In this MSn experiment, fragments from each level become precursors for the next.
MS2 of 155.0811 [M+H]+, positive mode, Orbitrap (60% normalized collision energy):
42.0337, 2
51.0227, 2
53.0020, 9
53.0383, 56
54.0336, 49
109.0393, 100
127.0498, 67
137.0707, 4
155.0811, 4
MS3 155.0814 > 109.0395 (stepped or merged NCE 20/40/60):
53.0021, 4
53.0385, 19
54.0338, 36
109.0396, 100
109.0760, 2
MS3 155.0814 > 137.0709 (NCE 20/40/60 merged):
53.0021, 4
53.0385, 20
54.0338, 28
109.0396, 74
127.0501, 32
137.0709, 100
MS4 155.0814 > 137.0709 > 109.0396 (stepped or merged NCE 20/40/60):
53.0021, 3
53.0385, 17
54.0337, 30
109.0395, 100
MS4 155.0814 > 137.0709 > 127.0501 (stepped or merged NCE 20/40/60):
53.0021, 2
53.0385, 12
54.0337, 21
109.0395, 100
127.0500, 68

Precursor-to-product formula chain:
C7H11N2O2+ -(C2H6O)-> C5H5N2O+
C7H11N2O2+ -(H2O)-> C7H9N2O+ -(C2H4)-> C5H5N2O+
1. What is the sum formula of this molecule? C7H10N2O2
2. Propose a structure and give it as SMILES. c1(C)cc(C(=O)O)nn1CC
